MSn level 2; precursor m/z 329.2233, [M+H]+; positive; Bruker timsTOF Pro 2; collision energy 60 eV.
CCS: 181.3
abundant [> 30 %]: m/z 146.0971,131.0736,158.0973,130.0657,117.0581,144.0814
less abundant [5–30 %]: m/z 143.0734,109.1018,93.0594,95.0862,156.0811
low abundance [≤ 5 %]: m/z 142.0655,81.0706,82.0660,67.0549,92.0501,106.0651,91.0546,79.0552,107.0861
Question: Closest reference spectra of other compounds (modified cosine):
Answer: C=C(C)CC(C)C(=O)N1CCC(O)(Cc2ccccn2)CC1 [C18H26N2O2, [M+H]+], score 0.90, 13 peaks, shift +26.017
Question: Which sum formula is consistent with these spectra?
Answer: C20H28N2O2
Question: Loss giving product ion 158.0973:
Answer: C9H17NO2
Question: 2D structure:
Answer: O=C(CC1CC2CCC1C2)N1CCC(O)(Cc2ccccn2)CC1
